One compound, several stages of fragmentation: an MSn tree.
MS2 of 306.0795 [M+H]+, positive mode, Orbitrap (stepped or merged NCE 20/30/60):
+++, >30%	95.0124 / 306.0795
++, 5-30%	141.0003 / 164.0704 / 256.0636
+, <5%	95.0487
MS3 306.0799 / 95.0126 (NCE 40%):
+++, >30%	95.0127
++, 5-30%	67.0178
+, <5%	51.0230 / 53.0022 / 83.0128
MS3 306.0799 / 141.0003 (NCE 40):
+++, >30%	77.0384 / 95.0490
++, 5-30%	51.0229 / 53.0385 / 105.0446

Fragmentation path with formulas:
C15H16NO4S+, minus C10H13NO2S gives C5H3O2+
C15H16NO4S+, minus C9H11NO2 gives C6H5O2S+
FORMULA	C15H15NO4S
SMILES	N1(C(=O)c2ccco2)CCC(S(=O)(=O)c2ccccc2)C1
